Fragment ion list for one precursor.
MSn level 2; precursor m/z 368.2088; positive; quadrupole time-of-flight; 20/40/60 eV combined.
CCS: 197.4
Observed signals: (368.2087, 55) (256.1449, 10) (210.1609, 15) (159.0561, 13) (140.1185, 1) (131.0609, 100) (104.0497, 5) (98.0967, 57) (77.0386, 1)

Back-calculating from [M+H]+, 368.2088 - 1.0073 yields a neutral mass of 367.2015 Da.
Formula: C20H25N5O2, +1.9 ppm, RDBE 11 (one of 35 candidates at 10 ppm).
Going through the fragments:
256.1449 C15H18N3O+, loss of C5H8N2O
210.1609 C11H20N3O+, loss of C9H6N2O
159.0561 C9H7N2O+, loss of C11H19N3O
131.0609 C8H7N2+, loss of C12H19N3O2
104.0497 C7H6N+, loss of C13H20N4O2
98.0967 C6H12N+, loss of C14H14N4O2
Identified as 1-{2-[5-(propan-2-yl)-1,2,4-oxadiazol-3-yl]azepan-1-yl}-2-{1H-pyrrolo[2,3-b]pyridin-3-yl}ethan-1-one (C20H25N5O2); SMILES: CC(C)c1nc(C2CCCCCN2C(=O)Cc2c[nH]c3ncccc23)no1
